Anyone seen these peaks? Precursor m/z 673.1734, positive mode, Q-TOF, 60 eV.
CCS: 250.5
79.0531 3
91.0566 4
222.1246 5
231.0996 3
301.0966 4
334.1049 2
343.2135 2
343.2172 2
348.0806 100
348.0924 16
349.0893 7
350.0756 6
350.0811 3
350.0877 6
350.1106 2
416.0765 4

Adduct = [2M+Na]+
Formula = C14H19N3O2S2
Groups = amide, thioether, imidazole, thiazole
Name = 2-{imidazo[2,1-b][1,3]thiazol-6-yl}-N-{[4-(methylsulfanyl)oxan-4-yl]methyl}acetamide
Smiles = N(CC1(SC)CCOCC1)C(=O)Cc1cn2ccsc2n1
